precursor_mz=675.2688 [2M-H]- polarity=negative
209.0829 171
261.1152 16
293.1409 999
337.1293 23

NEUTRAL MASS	338.1379
FORMULA	C18H18N4O3
FRAGMENTS	293.1409 C17H17N4O-; 209.0829 C12H9N4-
SMILES	c1c(-c2ccccc2)nc2ccnn2c1N1CCC(OC)(C(=O)O)C1
NAME	3-methoxy-1-{5-phenylpyrazolo[1,5-a]pyrimidin-7-yl}pyrrolidine-3-carboxylic acid
INSTRUMENT	Bruker timsTOF Pro 2
COLLISION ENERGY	60 eV
CCS	248.8
